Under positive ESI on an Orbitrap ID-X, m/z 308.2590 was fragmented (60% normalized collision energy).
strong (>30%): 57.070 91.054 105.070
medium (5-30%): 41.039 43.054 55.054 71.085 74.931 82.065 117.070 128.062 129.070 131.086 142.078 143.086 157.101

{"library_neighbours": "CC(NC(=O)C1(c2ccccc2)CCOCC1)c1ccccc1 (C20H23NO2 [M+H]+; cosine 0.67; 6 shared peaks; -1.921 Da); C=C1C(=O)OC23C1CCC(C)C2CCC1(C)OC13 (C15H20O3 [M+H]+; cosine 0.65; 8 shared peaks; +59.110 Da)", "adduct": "[M+H]+", "formula": "C19H33NO2", "precursor_ion": "C19H34NO2+", "fragments": "157.101 C12H13+, 143.086 C11H11+, 105.070 C8H9+, 91.054 C7H7+, 71.085 C5H11+, 57.070 C4H9+, 43.054 C3H7+, 41.039 C3H5+", "diagnostic_ions": "91.054 = benzyl/tropylium, 57.070 = butyl cation", "class": "Organic nitrogen compounds > Organonitrogen compounds > Amines", "groups": "alcohol; primary amine; benzene ring; long alkyl chain", "name": "Fingolimod", "smiles": "CCCCCCCCc1ccc(CCC(N)(CO)CO)cc1"}
